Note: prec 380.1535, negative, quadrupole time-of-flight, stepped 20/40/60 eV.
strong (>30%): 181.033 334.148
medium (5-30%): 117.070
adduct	[M+HCOO]-
neutral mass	335.1555
candidate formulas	C18H25NO3S (-0.6 ppm), C14H24F2N3O2P (-6.3 ppm), C14H25NO8 (-8.1 ppm), C10H21F4N5O3 (-8.2 ppm); 38 CHNOPSFCl formulas within 10 ppm
formula	C18H25NO3S
precursor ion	C19H26NO5S-
neutral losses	CH2O2 (formic acid from the adduct) to 334.148
rdbe	7
smiles	CC1CCC(NC(=O)C2CCS(=O)(=O)c3ccccc32)CC1C
